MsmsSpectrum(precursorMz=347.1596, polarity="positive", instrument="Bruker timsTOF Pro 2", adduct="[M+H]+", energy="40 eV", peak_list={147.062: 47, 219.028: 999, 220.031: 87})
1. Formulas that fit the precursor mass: C13H22F4N2O4 (+2.2 ppm), C19H23FN2OS (+2.3 ppm), C11H22N8O3S (-3.6 ppm), C19H26N2S2 (-4.1 ppm), C15H23FN2O6 (-4.9 ppm); 67 CHNOPSFCl formulas within 10 ppm
2. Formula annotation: C19H23FN2OS
3. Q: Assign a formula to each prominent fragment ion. 219.028 C12H8FOS+
4. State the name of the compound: ({1-[4-(4-fluorophenyl)-5-methylthiophene-2-carbonyl]piperidin-3-yl}methyl)(methyl)amine
5. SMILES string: CNCC1CCCN(C(=O)c2cc(-c3ccc(F)cc3)c(C)s2)C1
